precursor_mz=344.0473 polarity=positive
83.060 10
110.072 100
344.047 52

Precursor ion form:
[M+H]+
Monoisotopic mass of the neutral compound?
343.0394
Formula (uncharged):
C13H14ClN3O4S
Which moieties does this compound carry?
ester; methoxy; sulfonamide; benzene ring; pyrazole; aryl chloride
Structure, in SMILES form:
c1c(C(=O)OC)ccc(S(=O)(=O)Nc2cc(C)nn2C)c1Cl
Instrument:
Bruker timsTOF Pro 2
Which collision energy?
20/40/60 eV combined
CCS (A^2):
177.3
